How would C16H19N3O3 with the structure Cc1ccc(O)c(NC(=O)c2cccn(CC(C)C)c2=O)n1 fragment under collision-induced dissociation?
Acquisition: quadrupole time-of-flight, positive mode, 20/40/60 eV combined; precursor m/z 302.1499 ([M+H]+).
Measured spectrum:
+++ [> 30 %]: 122.0239 [C6H4NO2+] 178.0870 [C10H12NO2+] 302.1503 [C16H20N3O3+]
++ [5–30 %]: 94.0288 [C5H4NO+] 228.0772 [C12H10N3O2+] 284.1397 [C16H18N3O2+]
+ [≤ 5 %]: 66.0338 [C4H4N+]
CCS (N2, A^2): 171.0
